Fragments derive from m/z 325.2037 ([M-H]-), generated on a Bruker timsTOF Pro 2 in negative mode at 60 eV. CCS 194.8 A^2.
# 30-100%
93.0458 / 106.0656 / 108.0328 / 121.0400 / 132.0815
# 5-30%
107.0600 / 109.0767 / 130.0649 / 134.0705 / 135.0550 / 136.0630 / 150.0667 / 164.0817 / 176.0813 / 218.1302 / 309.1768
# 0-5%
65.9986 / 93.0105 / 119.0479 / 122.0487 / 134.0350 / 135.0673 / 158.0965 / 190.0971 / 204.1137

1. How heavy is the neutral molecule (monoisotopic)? 326.2107
2. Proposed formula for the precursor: C19H25N4O-
3. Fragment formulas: 132.0815 C9H10N-; 121.0400 C6H5N2O-; 108.0328 C5H4N2O-; 106.0656 C7H8N-; 93.0458 C5H5N2-
4. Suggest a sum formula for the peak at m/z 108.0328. C5H4N2O-
5. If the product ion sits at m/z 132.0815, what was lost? C10H15N3O
6. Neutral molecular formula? C19H26N4O
7. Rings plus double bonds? 9
8. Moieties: amide; aniline nitrogen; benzene ring; piperidine; pyrazole
9. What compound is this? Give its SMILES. c1(C(C)C)[nH]ncc1C(=O)N1CCC(Nc2cccc(C)c2)CC1
10. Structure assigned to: N-(3-methylphenyl)-1-[5-(propan-2-yl)-1H-pyrazole-4-carbonyl]piperidin-4-amine
